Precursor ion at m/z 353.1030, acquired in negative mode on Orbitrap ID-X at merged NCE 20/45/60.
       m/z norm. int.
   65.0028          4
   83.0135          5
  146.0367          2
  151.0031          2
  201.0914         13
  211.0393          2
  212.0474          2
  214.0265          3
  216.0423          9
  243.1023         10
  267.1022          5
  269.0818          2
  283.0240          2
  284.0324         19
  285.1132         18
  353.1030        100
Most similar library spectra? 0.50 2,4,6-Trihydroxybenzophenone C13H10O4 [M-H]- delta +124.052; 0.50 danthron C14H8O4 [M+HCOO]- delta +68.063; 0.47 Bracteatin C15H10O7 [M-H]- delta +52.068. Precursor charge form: [M-H]-. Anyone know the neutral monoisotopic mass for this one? 354.1103. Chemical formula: C20H18O6. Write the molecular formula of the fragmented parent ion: C20H17O6-. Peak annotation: 284.0324 C15H8O6-. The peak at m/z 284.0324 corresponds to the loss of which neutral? C5H9. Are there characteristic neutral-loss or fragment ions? 151.0031 = flavonoid A-ring RDA ion (1,3A-). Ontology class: Phenylpropanoids and polyketides / Isoflavonoids. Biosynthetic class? Shikimates and Phenylpropanoids; Isoflavonoids. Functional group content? phenol, benzene ring, prenyl. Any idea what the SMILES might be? CC(C)=CCc1c(O)ccc(-c2coc3cc(O)cc(O)c3c2=O)c1O. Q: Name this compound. Licoisoflavone A. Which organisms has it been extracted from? Lupinus albus, Sophora moorcroftiana, Lupinus angustifolius, among others.
